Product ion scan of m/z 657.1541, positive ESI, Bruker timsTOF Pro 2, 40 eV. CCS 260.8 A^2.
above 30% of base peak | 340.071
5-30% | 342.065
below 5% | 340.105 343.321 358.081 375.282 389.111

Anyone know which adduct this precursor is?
[2M+Na]+
So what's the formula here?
C17H16ClNO3
